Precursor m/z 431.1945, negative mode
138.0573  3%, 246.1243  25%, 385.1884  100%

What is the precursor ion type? [M+HCOO]-. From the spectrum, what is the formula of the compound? C20H26N4O4. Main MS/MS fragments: 385.1884 C20H25N4O4-, 246.1243 C13H16N3O2-, 138.0573 C7H8NO2-. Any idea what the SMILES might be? Cc1cc(C(=O)NCC2CCn3ncc(C(=O)N4CCOCC4)c3C2)c(C)o1. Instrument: Bruker timsTOF Pro 2. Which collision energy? 20/40/60 eV combined. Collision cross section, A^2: 202.8.
